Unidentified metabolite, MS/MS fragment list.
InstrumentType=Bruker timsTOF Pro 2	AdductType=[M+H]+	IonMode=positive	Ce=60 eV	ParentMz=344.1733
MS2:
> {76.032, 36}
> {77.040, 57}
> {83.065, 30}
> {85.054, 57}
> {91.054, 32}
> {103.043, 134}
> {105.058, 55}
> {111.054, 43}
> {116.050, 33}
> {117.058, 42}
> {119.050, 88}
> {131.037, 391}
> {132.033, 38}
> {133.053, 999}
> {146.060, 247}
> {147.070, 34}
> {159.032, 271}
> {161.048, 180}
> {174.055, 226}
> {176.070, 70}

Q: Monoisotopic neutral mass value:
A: 343.1644
Q: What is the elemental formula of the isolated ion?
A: C17H22N5O3+
Q: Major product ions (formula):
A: 161.048 C7H5N4O+, 159.032 C7H3N4O+, 133.053 C6H5N4+, 131.037 C6H3N4+, 103.043 C7H5N+
Q: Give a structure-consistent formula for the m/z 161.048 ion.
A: C7H5N4O+
Q: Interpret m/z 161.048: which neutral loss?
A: C10H17NO2
Q: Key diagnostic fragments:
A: 77.040 = phenyl
Q: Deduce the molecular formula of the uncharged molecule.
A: C17H21N5O3
Q: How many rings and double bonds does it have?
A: 10
Q: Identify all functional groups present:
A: amide; methoxy; secondary amine; benzene ring; morpholine; pyrrolidine
Q: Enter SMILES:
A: C1COC2(CCN(C(=O)c3cn(-c4ccc(OC)cc4)nn3)C2)CN1
